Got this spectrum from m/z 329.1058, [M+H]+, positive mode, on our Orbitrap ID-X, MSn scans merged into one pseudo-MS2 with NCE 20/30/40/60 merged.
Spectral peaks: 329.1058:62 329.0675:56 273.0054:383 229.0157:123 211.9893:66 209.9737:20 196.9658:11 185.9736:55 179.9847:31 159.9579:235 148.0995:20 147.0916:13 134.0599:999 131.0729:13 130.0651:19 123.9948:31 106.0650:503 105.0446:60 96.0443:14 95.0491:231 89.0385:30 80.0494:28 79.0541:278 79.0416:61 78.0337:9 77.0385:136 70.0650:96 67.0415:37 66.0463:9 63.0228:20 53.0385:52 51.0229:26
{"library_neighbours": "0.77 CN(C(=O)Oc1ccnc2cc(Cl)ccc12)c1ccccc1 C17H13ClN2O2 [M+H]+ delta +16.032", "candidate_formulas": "C18H17ClN2O2 (+2.0 ppm), C13H22F2O3S2 (+2.1 ppm), C12H19ClF2N2O4 (-4.9 ppm); 36 CHNOPSFCl formulas within 5 ppm", "formula": "C18H17ClN2O2", "precursor_ion": "C18H18ClN2O2+", "fragments": "179.9847 C8H3ClNO2+; 134.0599 C8H8NO+; 106.0650 C7H8N+; 105.0446 C6H5N2+; 77.0385 C6H5+; 70.0650 C4H8N+; 67.0415 C4H5N+; 53.0385 C4H5+", "groups": "amide, ketone, aniline nitrogen, benzene ring, aryl chloride", "smiles": "Cc1cc(N)ccc1C(=O)N1CCCC(=O)c2cc(Cl)ccc21"}
